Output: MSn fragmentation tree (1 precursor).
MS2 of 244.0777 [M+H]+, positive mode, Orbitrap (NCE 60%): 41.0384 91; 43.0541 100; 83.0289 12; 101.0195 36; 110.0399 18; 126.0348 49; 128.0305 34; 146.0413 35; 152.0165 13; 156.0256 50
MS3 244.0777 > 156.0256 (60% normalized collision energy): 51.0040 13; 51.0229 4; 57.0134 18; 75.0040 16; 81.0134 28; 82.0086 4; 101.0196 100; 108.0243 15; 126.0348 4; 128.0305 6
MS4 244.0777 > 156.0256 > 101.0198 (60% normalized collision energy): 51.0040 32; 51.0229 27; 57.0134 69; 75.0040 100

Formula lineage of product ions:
C11H12F2NO3+ -(C4H8O2)-> C7H4F2NO+ -(C2HNO)-> C5H3F2+
Formula	C11H11F2NO3
Smiles	CC(C)C(=O)Nc1cc(C(=O)O)c(F)cc1F
